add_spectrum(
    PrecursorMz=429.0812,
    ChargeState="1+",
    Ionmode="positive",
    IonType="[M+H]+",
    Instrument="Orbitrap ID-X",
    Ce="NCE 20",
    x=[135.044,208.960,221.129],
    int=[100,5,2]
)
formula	C21H21BrN2O3
fragments	208.960 C9H6BrO+; 135.044 C8H7O2+
smiles	COc1ccc(C(=O)N2CCN(C(=O)C=Cc3ccc(Br)cc3)CC2)cc1
